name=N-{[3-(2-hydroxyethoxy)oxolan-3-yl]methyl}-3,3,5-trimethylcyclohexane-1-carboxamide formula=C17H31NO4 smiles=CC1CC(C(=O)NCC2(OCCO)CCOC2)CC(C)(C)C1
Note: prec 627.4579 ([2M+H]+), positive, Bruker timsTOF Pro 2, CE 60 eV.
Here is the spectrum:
Large (> 30 %) at m/z 125.1316,252.1957.
Medium (5–30 %) at m/z 82.0642,83.0508,100.0744,154.1581,253.2075,296.2199.
Collision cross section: 254.5
